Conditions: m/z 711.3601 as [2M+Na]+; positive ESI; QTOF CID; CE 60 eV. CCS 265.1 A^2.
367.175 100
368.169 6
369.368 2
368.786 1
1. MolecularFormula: C18H24N4O3
